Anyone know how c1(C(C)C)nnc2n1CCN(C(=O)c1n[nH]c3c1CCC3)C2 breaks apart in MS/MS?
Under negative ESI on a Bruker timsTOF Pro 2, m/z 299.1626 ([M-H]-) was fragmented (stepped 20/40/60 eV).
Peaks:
[105.0451,6] [C6H5N2-]
[107.0615,13] [C6H7N2-]
[176.0829,100] [C9H10N3O-]
[299.1633,27] [C15H19N6O-]
CCS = 180.2
